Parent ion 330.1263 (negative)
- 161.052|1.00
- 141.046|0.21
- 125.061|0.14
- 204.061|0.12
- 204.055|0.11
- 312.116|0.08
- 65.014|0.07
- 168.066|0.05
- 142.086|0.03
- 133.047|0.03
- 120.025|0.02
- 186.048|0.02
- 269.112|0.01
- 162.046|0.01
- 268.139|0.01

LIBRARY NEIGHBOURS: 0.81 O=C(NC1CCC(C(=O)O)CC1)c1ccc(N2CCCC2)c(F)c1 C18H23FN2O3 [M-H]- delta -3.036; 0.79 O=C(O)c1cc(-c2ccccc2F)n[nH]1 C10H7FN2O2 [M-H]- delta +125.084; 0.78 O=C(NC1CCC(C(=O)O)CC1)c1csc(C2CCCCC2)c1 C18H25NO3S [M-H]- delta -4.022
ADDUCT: [M-H]-
CANDIDATE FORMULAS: C19H22ClNO2 (-1.0 ppm), C17H18FN3O3 (+1.1 ppm), C10H21N9S2 (-7.7 ppm), C12H16F3N7O (-9.9 ppm); 55 CHNOPSFCl formulas within 10 ppm
FORMULA: C17H18FN3O3
PRECURSOR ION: C17H17FN3O3-
FRAGMENTS: 312.116 C17H15FN3O2-, 161.052 C9H6FN2-, 141.046 C9H5N2-, 125.061 C7H9O2-, 65.014 C3HN2-
NAME: (1r,4r)-4-[3-(2-fluorophenyl)-1H-pyrazole-5-amido]cyclohexane-1-carboxylic acid
SMILES: O=C(NC1CCC(C(=O)O)CC1)c1cc(-c2ccccc2F)n[nH]1
INSTRUMENT: Bruker timsTOF Pro 2
COLLISION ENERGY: 40 eV
CCS: 186.6
